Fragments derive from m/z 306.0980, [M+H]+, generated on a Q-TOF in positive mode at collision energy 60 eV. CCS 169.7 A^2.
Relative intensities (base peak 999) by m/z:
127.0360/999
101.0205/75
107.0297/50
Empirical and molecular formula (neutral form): C13H17F2NO3S
Fragment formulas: 127.0360 C7H5F2+; 107.0297 C7H4F+
Detected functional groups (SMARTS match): amide; sulfone; benzene ring; aryl fluoride
Write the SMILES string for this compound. CCC(NC(=O)CCS(C)(=O)=O)c1cc(F)ccc1F
